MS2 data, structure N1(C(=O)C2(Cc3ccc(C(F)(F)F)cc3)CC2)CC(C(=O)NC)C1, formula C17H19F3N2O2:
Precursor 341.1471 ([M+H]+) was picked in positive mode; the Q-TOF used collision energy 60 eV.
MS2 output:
mz:109.0453 int:22, mz:115.0552 int:13, mz:128.0628 int:11, mz:129.0706 int:14, mz:130.0783 int:16, mz:133.0457 int:16
mz:151.0360 int:7, mz:159.0423 int:100, mz:159.0608 int:36, mz:164.0438 int:39, mz:177.0521 int:9, mz:179.0673 int:14
